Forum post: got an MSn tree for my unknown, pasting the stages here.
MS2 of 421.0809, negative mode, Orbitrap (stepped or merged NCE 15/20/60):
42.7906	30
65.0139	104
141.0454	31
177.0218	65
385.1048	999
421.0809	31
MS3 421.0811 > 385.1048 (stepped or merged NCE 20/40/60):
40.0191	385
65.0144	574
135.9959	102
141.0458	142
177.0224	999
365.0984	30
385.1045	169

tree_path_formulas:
C17H18Cl2F3N4O- -(ClH)-> C17H17ClF3N4O-
Q: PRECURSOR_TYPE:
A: [M+Cl]-
Q: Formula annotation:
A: C17H18ClF3N4O
Q: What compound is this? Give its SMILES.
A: C(N1CCC(CNC(=O)c2cc(-c3ccccc3Cl)n[nH]2)C1)C(F)(F)F
